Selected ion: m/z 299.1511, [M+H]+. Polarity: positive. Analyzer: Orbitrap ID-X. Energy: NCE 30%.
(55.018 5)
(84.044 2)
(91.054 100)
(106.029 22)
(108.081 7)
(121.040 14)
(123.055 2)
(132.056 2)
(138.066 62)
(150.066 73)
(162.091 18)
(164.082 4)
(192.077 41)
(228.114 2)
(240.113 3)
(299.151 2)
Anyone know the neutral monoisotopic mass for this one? 298.1430. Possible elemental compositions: C9H18N10S (+0.5 ppm), C16H18N4O2 (+2.8 ppm), C16H26OS2 (+4.4 ppm); 14 CHNOPSFCl formulas within 5 ppm. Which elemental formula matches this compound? C16H18N4O2. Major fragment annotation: 192.077 C9H10N3O2+, 162.091 C10H12NO+, 150.066 C7H8N3O+, 138.066 C6H8N3O+, 121.040 C6H5N2O+, 108.081 C7H10N+, 106.029 C6H4NO+, 91.054 C7H7+. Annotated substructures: amide; benzene ring; pyridine. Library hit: Nialamide. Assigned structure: c1cnccc1C(=O)NNCCC(=O)NCc1ccccc1.
